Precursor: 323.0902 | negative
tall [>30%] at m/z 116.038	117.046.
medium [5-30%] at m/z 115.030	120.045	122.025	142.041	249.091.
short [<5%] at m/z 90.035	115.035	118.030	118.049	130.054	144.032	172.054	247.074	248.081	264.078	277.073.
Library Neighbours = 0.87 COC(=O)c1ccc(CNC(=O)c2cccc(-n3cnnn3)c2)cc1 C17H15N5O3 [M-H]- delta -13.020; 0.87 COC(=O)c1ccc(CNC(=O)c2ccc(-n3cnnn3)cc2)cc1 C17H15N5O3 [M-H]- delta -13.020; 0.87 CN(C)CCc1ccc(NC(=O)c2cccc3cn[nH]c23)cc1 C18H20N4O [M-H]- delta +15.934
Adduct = [M-H]-
Neutral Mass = 324.0971
Candidate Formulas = C15H12N6O3 (+1.2 ppm), C14H25ClO2S2 (-3.0 ppm), C19H16O5 (-7.1 ppm), C12H21F5S2 (-9.3 ppm); 73 CHNOPSFCl formulas within 10 ppm
Formula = C15H12N6O3
Fragments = 122.025 C6H4NO2-, 120.045 C7H6NO-, 117.046 C7H5N2-, 116.038 C7H4N2-, 115.030 C7H3N2-
Smiles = c1nnnn1-c1cccc(C(=O)NCc2ccc([N+](=O)[O-])cc2)c1
Instrument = Bruker timsTOF Pro 2
Collision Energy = 40 eV
Ccs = 177.9
